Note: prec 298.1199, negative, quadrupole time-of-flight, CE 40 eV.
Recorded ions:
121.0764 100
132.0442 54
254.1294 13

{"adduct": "[M-H]-", "neutral_mass": "299.1270", "precursor_ion": "C16H16N3O3-", "fragments": "254.1294 C15H16N3O-; 132.0442 C8H6NO-; 121.0764 C7H9N2-", "neutral_losses": "CO2 (carbon dioxide) to 254.1294", "formula": "C16H17N3O3", "rdbe": "10", "groups": "carboxylic acid, amide, benzene ring, pyrazole", "smiles": "Cn1nc(C(=O)Nc2ccccc2CC(=O)O)cc1C1CC1"}
